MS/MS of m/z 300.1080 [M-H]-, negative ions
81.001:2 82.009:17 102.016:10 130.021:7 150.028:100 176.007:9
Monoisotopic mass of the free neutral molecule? 301.1150
Q: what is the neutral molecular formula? C12H14F3N5O
Peak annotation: 176.007 C5HF3N3O-; 150.028 C4H3F3N3-; 130.021 C4H2F2N3-; 102.016 C4H2F2N-
Unsaturation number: 7
What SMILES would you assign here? Cc1nn(C)c(C)c1CC(=O)Nc1cc(C(F)(F)F)n[nH]1
Identify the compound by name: N-[3-(trifluoromethyl)-1H-pyrazol-5-yl]-2-(1,3,5-trimethyl-1H-pyrazol-4-yl)acetamide
MS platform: Bruker timsTOF Pro 2
CE: 40 eV
CCS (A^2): 177.5
